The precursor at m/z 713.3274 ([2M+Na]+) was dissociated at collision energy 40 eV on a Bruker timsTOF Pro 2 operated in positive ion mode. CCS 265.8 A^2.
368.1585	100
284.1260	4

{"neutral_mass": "345.1689", "formula": "C18H23N3O4", "smiles": "Cc1nc(C2CN(C(=O)COc3cccc(C(C)C)c3)CCO2)no1"}
